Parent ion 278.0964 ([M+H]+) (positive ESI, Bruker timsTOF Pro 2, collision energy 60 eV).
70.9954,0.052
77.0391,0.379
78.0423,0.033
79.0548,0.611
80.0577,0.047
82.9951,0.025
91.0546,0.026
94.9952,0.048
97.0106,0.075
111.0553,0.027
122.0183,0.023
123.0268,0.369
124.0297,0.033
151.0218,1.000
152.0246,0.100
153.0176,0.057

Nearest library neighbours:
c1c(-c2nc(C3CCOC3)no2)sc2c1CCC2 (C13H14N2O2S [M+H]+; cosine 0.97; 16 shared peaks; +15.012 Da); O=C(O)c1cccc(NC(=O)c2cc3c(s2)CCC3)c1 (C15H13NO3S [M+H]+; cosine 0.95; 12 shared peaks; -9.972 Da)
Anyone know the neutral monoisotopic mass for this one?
277.0885
Neutral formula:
C13H15N3O2S
Which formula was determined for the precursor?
C13H16N3O2S+
Molecule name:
N-[2-(3-methyl-1,2,4-oxadiazol-5-yl)ethyl]-4H,5H,6H-cyclopenta[b]thiophene-2-carboxamide
Can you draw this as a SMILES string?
C1CCc2sc(C(=O)NCCc3nc(C)no3)cc21
